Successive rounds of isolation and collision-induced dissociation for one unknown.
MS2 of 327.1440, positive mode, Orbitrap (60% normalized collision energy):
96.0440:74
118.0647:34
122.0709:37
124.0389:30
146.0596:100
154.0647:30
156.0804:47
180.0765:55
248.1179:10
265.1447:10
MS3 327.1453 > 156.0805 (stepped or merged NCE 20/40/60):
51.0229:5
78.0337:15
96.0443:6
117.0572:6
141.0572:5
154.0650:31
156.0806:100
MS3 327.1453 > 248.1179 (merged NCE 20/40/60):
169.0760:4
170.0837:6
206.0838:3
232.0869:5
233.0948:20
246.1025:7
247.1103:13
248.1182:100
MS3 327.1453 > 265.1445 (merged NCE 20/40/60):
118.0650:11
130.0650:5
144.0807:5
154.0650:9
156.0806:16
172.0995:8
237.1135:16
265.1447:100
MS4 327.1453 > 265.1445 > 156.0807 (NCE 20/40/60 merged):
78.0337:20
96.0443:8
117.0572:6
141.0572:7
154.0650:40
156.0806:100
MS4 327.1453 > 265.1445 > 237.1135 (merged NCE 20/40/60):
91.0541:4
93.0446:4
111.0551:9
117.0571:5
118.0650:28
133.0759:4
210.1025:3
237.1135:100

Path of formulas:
C17H19N4O3+ -(C6H9N3O3)-> C11H10N+
C17H19N4O3+ -(CH2O3)-> C16H17N4+ -(C5H7N3)-> C11H10N+
C17H19N4O3+ -(CH2O3)-> C16H17N4+ -(C2H4)-> C14H13N4+
Question: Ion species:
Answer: [M+H]+
Question: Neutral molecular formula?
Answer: C17H18N4O3
Question: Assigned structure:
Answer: C1CC(C(=O)c2ccccn2)CN(c2nc(C)cc(C(=O)O)n2)C1
